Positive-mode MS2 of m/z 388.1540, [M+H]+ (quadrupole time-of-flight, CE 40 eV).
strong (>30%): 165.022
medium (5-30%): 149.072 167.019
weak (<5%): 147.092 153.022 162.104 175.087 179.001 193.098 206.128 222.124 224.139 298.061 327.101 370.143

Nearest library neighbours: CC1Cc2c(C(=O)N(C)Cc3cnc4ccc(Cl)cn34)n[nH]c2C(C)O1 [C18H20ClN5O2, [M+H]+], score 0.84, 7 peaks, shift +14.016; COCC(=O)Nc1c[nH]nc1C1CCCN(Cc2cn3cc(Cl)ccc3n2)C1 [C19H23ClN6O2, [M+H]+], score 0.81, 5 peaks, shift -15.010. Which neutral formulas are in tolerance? C14H25ClF3N5S (-1.0 ppm), C19H22ClN5O2 (+1.3 ppm), C13H23F2N3O8 (+3.6 ppm), C21H22FNO5 (-3.8 ppm), C15H30ClNO6S (-3.9 ppm); 99 CHNOPSFCl formulas within 10 ppm. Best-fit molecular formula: C19H22ClN5O2. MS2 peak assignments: 193.098 C10H13N2O2+, 165.022 C8H6ClN2+, 149.072 C8H9N2O+. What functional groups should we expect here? amide, pyridine, imidazole, pyrazole, aryl chloride. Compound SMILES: c1(CN(C)C(=O)c2c3c(nn2C)C(C)OC(C)C3)cnc2ccc(Cl)cn12.
